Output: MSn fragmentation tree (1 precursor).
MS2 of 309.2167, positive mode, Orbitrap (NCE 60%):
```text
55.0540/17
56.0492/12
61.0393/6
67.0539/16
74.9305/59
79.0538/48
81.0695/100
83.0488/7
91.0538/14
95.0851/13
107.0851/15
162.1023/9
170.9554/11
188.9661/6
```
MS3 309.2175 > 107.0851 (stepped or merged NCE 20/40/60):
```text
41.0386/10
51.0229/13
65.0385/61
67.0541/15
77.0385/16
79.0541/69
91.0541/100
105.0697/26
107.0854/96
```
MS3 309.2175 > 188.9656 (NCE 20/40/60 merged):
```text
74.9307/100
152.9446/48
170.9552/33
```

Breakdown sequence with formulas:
C17H29N2O3+ -(C9H18N2O3)-> C8H11+
Adduct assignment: [M+H]+
Top-ranked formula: C17H28N2O3
Top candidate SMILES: O=C(NC1CC2(CCOCC2)C1)NC1CC2(CCOCC2)C1
